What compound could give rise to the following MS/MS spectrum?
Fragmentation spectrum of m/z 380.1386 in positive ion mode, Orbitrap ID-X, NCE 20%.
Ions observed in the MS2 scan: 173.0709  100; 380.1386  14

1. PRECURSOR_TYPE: [M+H-H2O]+
2. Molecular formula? C24H19N3O3
3. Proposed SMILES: Cn1nc(CNC(=O)c2ccccc2C(=O)c2ccccc2)c2ccccc2c1=O
